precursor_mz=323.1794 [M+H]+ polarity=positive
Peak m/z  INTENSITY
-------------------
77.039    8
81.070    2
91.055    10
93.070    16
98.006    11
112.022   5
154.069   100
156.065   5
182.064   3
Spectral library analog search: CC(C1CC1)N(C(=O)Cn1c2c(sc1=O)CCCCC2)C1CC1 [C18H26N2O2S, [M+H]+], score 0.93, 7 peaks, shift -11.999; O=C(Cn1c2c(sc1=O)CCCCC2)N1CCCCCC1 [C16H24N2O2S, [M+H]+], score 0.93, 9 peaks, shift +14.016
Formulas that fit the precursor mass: C17H26N2O2S (+1.9 ppm), C9H22F4N6O2 (-5.9 ppm), C14H30N2O2S2 (-8.5 ppm), C12H24F2N6S (-9.3 ppm); 29 CHNOPSFCl formulas within 10 ppm
Formula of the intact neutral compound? C17H26N2O2S
Which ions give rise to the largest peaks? 154.069 C8H12NS+; 98.006 C4H4NS+; 93.070 C7H9+
Tentative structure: C1CCCCC(NC(=O)Cn2c3c(sc2=O)CCCCC3)C1
Which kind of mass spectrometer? Bruker timsTOF Pro 2
Collision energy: 60 eV
CCS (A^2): 181.9
